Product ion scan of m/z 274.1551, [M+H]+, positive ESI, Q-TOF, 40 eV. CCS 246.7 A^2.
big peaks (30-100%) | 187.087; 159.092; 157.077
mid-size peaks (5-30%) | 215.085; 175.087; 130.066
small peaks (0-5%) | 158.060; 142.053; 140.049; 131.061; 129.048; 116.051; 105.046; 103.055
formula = C15H19N3O2
groups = amide, nitrile, pyridine
smiles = CC(C)NC(=O)Cn1cc2c(c(C#N)c1=O)CCCC2
